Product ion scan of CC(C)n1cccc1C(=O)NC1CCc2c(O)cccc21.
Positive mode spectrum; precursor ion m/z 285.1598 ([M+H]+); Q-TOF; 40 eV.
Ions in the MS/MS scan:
77.0395 3
79.0553 5
94.0295 15
103.0552 4
105.0708 39
111.0560 9
115.0547 3
133.0654 100
CCS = 169.2
